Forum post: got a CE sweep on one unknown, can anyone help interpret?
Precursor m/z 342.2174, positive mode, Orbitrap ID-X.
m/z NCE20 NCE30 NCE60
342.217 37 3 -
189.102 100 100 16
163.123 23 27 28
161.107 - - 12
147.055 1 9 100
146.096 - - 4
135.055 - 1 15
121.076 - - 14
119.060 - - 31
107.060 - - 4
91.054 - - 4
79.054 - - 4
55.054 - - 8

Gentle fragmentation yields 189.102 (C11H13N2O+) as the main ion, while stronger fragmentation makes 147.055 (C8H7N2O+) the main ion.
{"adduct": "[M+H]+", "fragments": "189.102 C11H13N2O+, 163.123 C10H15N2+, 161.107 C10H13N2+, 147.055 C8H7N2O+, 135.055 C7H7N2O+, 121.076 C7H9N2+, 119.060 C7H7N2+", "formula": "C20H27N3O2", "smiles": "O=C(Nc1ccccc1N1CCCC1)NC1C2CCOC2C12CCC2"}
